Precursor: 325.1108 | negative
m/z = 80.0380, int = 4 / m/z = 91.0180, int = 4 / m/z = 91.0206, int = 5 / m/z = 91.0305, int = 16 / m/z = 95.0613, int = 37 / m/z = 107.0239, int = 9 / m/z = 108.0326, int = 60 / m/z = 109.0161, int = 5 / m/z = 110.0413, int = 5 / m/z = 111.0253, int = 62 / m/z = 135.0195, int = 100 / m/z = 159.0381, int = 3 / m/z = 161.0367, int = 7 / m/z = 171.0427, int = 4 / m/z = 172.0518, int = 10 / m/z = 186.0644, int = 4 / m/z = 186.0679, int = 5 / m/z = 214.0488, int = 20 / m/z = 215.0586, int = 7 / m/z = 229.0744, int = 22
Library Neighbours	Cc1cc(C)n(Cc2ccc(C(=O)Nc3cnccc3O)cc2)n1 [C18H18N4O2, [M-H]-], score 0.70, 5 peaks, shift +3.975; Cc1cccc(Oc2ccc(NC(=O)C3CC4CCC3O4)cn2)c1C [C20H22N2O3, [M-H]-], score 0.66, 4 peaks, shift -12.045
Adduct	[M-H]-
Neutral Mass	326.1179
Formula	C17H15FN4O2
Fragments	229.0744 C11H9N4O2-, 135.0195 C6H3N2O2-, 111.0253 C6H4FO-, 108.0326 C5H4N2O-, 95.0613 C5H7N2-
Groups	amide, benzene ring, pyridine, pyrazole, aryl fluoride
Smiles	Cc1c(C(=O)Nc2ccc(Oc3cccc(F)c3)nc2)cnn1C
Instrument	Bruker timsTOF Pro 2
Collision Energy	60 eV
Ccs	184.6
